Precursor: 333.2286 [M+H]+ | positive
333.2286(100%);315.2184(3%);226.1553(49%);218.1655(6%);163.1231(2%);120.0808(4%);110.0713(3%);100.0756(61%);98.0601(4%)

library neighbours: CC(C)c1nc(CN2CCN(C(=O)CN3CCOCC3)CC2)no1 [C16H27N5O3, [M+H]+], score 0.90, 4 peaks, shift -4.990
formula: C18H28N4O2
precursor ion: C18H29N4O2+
rdbe: 7
smiles: Cc1cccc(CCN2CCN(C(=O)CN3CCOCC3)CC2)n1
instrument: Orbitrap ID-X
collision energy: NCE 20%
